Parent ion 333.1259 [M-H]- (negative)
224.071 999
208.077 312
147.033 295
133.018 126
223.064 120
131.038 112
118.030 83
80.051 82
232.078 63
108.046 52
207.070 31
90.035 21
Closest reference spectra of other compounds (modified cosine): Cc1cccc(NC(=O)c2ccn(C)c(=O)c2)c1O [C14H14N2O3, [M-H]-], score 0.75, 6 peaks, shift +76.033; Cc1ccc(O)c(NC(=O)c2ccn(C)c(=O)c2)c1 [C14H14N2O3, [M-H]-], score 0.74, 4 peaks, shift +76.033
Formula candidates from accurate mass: C17H25ClF2S (-0.5 ppm), C15H24FO5P (-4.1 ppm), C20H18N2O3 (+4.3 ppm), C11H21F3N2O6 (-6.0 ppm), C13H25ClF2O5 (-8.0 ppm); 64 CHNOPSFCl formulas within 10 ppm
Write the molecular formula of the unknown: C20H18N2O3
Connectivity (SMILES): Cn1ccc(C(=O)Nc2cc(Cc3ccccc3)ccc2O)cc1=O
Which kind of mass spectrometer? Bruker timsTOF Pro 2
CE: 60 eV
CCS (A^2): 190.2
